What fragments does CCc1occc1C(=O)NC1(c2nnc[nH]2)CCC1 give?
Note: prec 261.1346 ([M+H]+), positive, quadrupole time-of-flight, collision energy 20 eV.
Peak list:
Major (> 30 %):
123.045 / 122.072
Moderate (5–30 %):
261.135 / 140.071
Collision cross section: 160.6
